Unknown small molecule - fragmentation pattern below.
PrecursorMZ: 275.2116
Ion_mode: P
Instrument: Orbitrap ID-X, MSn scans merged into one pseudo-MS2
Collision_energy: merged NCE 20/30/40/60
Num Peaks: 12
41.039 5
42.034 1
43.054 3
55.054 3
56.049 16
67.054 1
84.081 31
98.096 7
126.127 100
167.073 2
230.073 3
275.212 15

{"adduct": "[M+H]+", "formula": "C17H26N2O", "name": "Ropivacaine", "smiles": "CCCN1CCCCC1C(=O)Nc1c(C)cccc1C"}
